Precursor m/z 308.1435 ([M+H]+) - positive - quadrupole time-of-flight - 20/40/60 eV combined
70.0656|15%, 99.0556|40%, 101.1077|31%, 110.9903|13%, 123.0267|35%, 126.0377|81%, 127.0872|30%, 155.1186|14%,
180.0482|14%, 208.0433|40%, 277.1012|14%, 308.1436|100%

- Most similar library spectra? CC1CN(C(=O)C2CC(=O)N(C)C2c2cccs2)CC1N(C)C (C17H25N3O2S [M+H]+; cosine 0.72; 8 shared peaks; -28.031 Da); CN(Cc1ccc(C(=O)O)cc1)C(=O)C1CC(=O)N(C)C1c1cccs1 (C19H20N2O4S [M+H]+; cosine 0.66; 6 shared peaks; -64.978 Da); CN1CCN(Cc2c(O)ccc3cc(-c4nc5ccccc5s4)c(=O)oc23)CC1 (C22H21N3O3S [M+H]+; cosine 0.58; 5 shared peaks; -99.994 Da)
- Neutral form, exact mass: 307.1354
- What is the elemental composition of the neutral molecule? C15H21N3O2S
- Compound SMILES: CN(C(=O)C1CC(=O)N(C)C1c1cccs1)C1CCNC1
